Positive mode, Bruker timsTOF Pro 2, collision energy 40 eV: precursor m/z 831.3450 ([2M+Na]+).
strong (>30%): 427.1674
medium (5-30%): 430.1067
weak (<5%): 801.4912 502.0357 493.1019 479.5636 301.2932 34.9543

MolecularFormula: C21H28N2O4S
